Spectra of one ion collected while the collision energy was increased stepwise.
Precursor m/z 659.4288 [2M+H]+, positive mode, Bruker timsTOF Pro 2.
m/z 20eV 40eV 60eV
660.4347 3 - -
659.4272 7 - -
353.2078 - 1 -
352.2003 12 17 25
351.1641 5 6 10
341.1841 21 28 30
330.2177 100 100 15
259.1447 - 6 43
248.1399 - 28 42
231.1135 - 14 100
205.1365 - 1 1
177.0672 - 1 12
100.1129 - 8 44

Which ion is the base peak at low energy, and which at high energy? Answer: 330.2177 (C19H28N3O2+) and 231.1135 (C13H15N2O2+), respectively.
{"fragments": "330.2177 C19H28N3O2+, 259.1447 C15H19N2O2+, 248.1399 C13H18N3O2+, 231.1135 C13H15N2O2+, 177.0672 C9H9N2O2+, 100.1129 C6H14N+", "formula": "C19H27N3O2", "smiles": "O=C(NCc1cccc(C(=O)N2CCCC2)c1)NC1CCCCC1"}
